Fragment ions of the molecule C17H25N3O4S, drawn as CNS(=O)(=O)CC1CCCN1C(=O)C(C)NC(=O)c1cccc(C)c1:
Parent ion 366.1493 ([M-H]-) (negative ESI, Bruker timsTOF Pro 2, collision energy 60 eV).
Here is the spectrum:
63.9635/0.97 <O2S->;
64.9714/0.84 <HO2S->;
92.9901/0.20 <CH3NO2S->;
93.9977/1.00 <CH4NO2S->;
108.0124/0.05 <C2H6NO2S->;
125.0423/0.03;
133.0693/0.03;
148.0752/0.02 <C9H10NO->
